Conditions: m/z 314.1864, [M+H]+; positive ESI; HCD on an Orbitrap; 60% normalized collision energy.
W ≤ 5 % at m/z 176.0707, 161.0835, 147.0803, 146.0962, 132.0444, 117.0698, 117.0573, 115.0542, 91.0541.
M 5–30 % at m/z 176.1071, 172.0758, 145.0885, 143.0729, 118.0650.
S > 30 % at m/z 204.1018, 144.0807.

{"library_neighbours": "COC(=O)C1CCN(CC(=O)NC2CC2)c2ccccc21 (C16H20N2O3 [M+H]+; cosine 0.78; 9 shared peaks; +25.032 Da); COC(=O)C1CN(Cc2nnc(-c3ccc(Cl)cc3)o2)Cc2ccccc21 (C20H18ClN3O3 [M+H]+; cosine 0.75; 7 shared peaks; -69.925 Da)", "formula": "C18H23N3O2", "fragments": "204.1018 C12H14NO2+; 176.1071 C11H14NO+; 176.0707 C10H10NO2+; 172.0758 C11H10NO+; 145.0885 C10H11N+; 144.0807 C10H10N+; 143.0729 C10H9N+; 118.0650 C8H8N+", "groups": "amide; methoxy; aniline nitrogen; benzene ring; pyrrolidine", "smiles": "COC1CCN(c2ccc(C(=O)NCCn3cccc3)cc2)C1"}
